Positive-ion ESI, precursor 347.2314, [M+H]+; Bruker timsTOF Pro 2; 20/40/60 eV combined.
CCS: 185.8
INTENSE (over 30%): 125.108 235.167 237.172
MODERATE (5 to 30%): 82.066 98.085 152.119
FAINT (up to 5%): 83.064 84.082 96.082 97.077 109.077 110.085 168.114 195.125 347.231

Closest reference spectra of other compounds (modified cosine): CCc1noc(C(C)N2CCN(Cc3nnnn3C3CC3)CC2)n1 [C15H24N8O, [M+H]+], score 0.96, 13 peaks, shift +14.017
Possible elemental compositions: C16H26N8O (+3.4 ppm), C18H32F2N2S (-3.8 ppm), C13H30N8OS (-6.4 ppm), C15H30N4O5 (+7.2 ppm); 19 CHNOPSFCl formulas within 10 ppm
Anyone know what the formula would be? C16H26N8O
Looking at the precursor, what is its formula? C16H27N8O+
Major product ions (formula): 237.172 C12H21N4O+; 235.167 C11H19N6+; 168.114 C8H14N3O+; 152.119 C8H14N3+; 125.108 C7H13N2+; 98.085 C5H10N2+; 97.077 C5H9N2+; 82.066 C5H8N+
Loss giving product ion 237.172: C4H6N4
What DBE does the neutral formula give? 8
Detected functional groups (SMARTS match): tertiary amine, piperazine
SMILES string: CC(C)c1noc(C(C)N2CCN(Cc3nnnn3C3CC3)CC2)n1
